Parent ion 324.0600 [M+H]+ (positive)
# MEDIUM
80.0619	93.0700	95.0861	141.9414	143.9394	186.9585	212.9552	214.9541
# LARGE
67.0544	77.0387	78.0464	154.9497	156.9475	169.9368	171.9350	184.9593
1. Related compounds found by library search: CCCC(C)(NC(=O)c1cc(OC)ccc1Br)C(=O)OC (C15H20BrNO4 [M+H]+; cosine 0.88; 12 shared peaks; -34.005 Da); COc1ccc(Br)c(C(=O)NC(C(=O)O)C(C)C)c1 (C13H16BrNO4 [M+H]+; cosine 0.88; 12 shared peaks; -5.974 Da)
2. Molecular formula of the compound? C15H18BrNO2
3. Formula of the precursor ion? C15H19BrNO2+
4. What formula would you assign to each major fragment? 169.9368 C6H3BrO+; 154.9497 C6H4Br+; 78.0464 C6H6+
5. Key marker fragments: 77.0387 = phenyl
6. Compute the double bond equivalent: 7
7. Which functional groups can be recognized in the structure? amide; methoxy; benzene ring; aryl bromide
8. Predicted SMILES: Brc1ccc(OC)cc1C(=O)NC(C1CC1)C1CC1
9. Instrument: Bruker timsTOF Pro 2
10. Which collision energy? 60 eV
11. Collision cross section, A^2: 163.6
